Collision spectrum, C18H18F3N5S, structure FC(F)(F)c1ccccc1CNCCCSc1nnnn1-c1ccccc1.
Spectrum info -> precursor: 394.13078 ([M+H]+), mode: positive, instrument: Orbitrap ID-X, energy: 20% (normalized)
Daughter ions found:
tall (>30%): 89.02916 [C3H7NS+] 248.07153 [C11H13F3NS+]. medium (5-30%): 88.02135 [C3H6NS+] 159.04166 [C8H6F3+] 200.03394 228.06531 [C11H12F2NS+] 394.13046 [C18H19F3N5S+]. short (<5%): 174.05244 [C8H7F3N+] 188.06812 [C9H9F3N+] 220.04042.
